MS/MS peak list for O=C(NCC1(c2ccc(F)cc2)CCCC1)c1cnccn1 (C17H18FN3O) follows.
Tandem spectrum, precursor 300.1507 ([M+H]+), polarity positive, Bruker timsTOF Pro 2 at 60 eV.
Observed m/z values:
strong (>30%): 109.0454 [C7H6F+]
medium (5-30%): 79.0294 [C4H3N2+] 83.0297
weak (<5%): 115.0548 [C9H7+] 135.0612 [C9H8F+]
